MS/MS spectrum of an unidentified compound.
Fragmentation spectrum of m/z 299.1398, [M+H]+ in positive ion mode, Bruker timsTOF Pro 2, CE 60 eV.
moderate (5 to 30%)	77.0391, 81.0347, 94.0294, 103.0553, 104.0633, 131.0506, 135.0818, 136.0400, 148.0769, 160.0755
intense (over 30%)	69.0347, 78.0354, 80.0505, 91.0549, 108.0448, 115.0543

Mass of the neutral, [M+H]+ basis: 299.1398 - 1.0073 = 298.1325 Da
Within 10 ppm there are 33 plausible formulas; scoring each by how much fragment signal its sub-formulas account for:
C10H18N8OS +0.3 ppm, 100%
C14H19FN2O4 -1.2 ppm, 100%
C17H18N2O3 +2.6 ppm, 100%
C12H19ClN6O +5.5 ppm, 100%
Result: C17H18N2O3 (+2.6 ppm, RDBE 10). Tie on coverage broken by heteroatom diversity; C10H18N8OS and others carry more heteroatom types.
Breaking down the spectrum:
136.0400 C7H6NO2+, loss of C10H13NO
115.0543 C9H7+, loss of C8H12N2O3
108.0448 C6H6NO+, loss of C11H13NO2
94.0294 C5H4NO+, loss of C12H15NO2
91.0549 C7H7+, loss of C10H12N2O3; benzyl/tropylium
80.0505 C5H6N+, loss of C12H13NO3
78.0354 C5H4N+, loss of C12H15NO3
77.0391 C6H5+, loss of C11H14N2O3; phenyl
69.0347 C4H5O+, loss of C13H14N2O2
The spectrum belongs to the C17H18N2O3 compound COc1ccc2c(c1)CN(C(=O)c1ncoc1C1CC1)CC2.
